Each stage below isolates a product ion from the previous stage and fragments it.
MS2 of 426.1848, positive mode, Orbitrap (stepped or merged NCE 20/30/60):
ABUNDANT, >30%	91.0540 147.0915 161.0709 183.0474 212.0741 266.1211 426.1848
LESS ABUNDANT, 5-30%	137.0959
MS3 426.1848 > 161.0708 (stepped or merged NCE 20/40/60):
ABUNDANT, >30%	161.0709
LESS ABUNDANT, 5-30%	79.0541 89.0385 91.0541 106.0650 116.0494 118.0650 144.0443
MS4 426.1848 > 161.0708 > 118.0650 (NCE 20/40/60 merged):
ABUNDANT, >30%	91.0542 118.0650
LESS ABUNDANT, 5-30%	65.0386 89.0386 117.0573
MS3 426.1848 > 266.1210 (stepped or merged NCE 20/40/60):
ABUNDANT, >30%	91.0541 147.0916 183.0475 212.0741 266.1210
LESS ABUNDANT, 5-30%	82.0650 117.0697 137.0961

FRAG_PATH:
C23H28N3O3S+ -(C14H19NO2S)-> C9H9N2O+ -(CHNO)-> C8H8N+
C23H28N3O3S+ -(C9H8N2O)-> C14H20NO2S+
What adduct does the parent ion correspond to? [M+H]+
What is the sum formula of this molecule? C23H27N3O3S
Q: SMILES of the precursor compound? CCCc1ccc(S(=O)(=O)N2CCC(n3cnc4c(C)cccc4c3=O)CC2)cc1
Proper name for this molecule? 8-METHYL-3-[1-(4-PROPYLBENZENESULFONYL)PIPERIDIN-4-YL]-3,4-DIHYDROQUINAZOLIN-4-ONE
